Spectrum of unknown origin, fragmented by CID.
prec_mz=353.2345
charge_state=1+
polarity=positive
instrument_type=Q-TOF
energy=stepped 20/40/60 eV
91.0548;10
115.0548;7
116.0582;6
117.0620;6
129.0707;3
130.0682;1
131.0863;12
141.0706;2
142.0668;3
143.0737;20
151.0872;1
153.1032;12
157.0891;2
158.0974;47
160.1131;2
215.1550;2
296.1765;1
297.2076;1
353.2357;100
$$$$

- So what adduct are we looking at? [M+H]+
- Formula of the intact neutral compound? C21H28N4O
- Which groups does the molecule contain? tertiary amine, nitrile, benzene ring, piperidine
- Top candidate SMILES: C1(C)C(c2nnc(CC)o2)CCCN1Cc1ccccc1C(C)(C)C#N
